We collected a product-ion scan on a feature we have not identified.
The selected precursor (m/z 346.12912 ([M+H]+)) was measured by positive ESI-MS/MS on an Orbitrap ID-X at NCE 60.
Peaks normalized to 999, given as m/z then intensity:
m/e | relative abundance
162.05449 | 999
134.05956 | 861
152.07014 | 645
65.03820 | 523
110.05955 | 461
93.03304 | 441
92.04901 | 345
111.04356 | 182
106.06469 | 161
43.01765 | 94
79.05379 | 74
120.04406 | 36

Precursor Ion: C19H16N5O2+
Fragments: 134.05956 C8H8NO+; 106.06469 C7H8N+; 92.04901 C6H6N+; 79.05379 C6H7+; 43.01765 C2H3O+
Formula: C19H15N5O2
Rdbe: 15
Groups: amide, benzene ring, pyrazole
Smiles: c1ccc(-c2ccn[nH]2)cc1-c1noc(-c2cccc(NC(C)=O)c2)n1
Name: N-(3-{3-[3-(1H-PYRAZOL-5-YL)PHENYL]-1,2,4-OXADIAZOL-5-YL}PHENYL)ACETAMIDE
